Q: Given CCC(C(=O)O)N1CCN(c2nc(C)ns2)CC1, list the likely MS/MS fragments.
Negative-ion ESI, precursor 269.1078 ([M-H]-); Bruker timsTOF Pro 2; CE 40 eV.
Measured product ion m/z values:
High, over 30%: 152.120
Mid, 5 to 30%: 71.991, 84.081 [C5H10N-], 124.088, 197.086 [C8H13N4S-]
Low, up to 5%: 110.072
CCS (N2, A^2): 166.8
